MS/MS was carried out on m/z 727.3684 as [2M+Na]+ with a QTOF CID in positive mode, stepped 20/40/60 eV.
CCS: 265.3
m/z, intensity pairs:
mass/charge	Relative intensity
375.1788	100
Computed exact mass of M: 352.1899. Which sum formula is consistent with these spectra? C20H24N4O2.
